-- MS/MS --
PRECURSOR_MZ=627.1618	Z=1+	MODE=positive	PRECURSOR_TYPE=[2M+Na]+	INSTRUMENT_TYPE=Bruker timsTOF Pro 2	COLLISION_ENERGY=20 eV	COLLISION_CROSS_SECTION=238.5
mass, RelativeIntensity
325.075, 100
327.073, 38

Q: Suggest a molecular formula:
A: C13H19ClN2O2S
